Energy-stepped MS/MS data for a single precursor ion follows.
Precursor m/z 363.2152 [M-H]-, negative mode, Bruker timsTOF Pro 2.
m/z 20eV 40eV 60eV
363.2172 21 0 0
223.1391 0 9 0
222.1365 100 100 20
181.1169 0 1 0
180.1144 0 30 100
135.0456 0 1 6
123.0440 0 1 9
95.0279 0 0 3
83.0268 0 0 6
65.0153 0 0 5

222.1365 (C10H16N5O-) is most intense at low collision energy but is overtaken by 180.1144 (C9H14N3O-) at high collision energy.
Q: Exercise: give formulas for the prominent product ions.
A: 222.1365 C10H16N5O-; 180.1144 C9H14N3O-
Q: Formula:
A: C17H28N6O3
Q: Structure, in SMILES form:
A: CN(Cc1cc(=O)[nH]c(N)n1)C1CCN(C(=O)NCC2CCCCO2)C1
